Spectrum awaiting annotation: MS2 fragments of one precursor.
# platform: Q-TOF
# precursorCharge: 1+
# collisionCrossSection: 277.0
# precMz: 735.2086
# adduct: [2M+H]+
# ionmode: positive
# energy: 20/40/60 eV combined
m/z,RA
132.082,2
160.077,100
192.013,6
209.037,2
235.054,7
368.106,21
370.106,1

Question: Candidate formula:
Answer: C19H17N3O3S
Question: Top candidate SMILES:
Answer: Cc1oc(-c2cccs2)nc1C(=O)NC(C)c1ccc2c(c1)CC(=O)N2
Question: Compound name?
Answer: 5-methyl-N-[1-(2-oxo-2,3-dihydro-1H-indol-5-yl)ethyl]-2-(thiophen-2-yl)-1,3-oxazole-4-carboxamide
